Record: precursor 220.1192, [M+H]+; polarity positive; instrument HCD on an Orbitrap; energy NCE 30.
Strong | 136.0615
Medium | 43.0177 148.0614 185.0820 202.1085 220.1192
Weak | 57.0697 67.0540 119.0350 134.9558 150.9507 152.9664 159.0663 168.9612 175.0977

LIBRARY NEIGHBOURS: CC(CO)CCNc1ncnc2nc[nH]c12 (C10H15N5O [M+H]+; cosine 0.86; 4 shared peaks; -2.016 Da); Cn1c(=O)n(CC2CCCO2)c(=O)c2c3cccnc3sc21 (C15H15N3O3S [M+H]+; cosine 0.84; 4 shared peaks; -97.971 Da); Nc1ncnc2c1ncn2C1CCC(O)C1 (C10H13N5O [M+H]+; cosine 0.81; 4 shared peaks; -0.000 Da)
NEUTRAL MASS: 219.1120
FORMULA: C10H13N5O
PRECURSOR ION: C10H14N5O+
CLASS: Organoheterocyclic compounds / Imidazopyrimidines
NP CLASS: Alkaloids / Pseudoalkaloids
NAME: trans-Zeatin
SMILES: c1(NCC=C(C)CO)ncnc2nc[nH]c12
REPORTED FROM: Zea mays, Solanum lycopersicum, Arabidopsis thaliana, Agrobacterium tumefaciens and 10 more
